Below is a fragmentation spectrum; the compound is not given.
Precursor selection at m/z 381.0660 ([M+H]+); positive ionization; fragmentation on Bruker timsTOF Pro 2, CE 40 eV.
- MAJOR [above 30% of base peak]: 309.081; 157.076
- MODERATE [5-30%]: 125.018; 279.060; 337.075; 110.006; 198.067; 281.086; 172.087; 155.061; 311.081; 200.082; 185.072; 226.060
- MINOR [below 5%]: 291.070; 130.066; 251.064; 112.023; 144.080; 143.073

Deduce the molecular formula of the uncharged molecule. C18H12N4O4S. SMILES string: c1(-c2cccs2)nn2c(nc1=O)-c1ccccc1N1C(=O)CCC12C(=O)O.
